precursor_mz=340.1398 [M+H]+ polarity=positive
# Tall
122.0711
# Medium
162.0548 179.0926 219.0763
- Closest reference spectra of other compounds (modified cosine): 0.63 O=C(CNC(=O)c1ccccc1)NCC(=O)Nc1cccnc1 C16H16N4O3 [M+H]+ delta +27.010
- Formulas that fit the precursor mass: C12H18ClN9O (+0.7 ppm), C13H22FNO8 (-1.2 ppm), C17H17N5O3 (-1.8 ppm), C9H19ClFN9O2 (-2.7 ppm), C12H20F3N5OS (-4.5 ppm); 25 CHNOPSFCl formulas within 5 ppm
- Formula: C17H17N5O3
- Which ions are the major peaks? 179.0926 C8H11N4O+, 162.0548 C9H8NO2+, 122.0711 C6H8N3+
- Elucidated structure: Cn1cccc1-c1noc(CNC(=O)CNC(=O)c2ccccc2)n1
- MS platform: Orbitrap ID-X
- CE: NCE 15%
